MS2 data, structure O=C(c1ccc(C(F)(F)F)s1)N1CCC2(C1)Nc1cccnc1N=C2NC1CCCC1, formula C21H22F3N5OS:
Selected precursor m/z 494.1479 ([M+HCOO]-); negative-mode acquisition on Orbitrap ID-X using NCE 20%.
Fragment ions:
STRONG [> 30 %]: 448.143
MEDIUM [5–30 %]: 208.004,239.129
WEAK [≤ 5 %]: 150.983,448.070
